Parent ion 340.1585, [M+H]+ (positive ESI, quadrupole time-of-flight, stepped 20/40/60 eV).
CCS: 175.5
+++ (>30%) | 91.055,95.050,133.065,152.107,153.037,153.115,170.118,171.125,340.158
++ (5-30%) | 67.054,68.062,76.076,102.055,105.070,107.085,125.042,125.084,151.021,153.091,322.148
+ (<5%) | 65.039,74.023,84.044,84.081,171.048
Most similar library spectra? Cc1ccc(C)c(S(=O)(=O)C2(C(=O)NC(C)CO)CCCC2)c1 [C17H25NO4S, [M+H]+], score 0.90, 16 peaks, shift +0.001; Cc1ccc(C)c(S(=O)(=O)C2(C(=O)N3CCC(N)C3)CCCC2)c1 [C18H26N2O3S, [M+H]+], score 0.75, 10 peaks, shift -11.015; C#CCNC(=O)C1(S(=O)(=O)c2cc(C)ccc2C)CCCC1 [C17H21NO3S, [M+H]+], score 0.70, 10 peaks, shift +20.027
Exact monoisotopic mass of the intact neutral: 339.1504
Which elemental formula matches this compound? C17H25NO4S
What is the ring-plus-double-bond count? 6
Present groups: amide, sulfone, alcohol, benzene ring
What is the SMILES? Cc1ccc(C)c(S(=O)(=O)C2(C(=O)NCCCO)CCCC2)c1
